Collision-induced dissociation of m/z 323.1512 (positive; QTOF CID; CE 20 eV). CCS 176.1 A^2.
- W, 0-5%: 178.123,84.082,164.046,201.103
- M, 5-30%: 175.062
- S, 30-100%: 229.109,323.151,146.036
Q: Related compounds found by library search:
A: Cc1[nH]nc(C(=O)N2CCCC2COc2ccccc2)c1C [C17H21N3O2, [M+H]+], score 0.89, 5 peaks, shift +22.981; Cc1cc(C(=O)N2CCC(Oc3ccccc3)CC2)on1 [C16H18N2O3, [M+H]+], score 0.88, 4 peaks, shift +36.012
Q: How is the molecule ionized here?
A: [M+H]+
Q: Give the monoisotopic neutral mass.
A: 322.1430
Q: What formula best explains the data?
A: C18H18N4O2
Q: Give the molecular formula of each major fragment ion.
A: 229.109 C12H13N4O+, 178.123 C11H16NO+, 175.062 C8H7N4O+, 146.036 C7H4N3O+, 84.082 C5H10N+
Q: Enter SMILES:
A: O=C(c1cccc2nn[nH]c12)N1CCCC1COc1ccccc1
Q: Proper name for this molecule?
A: 7-[2-(phenoxymethyl)pyrrolidine-1-carbonyl]-1H-1,2,3-benzotriazole
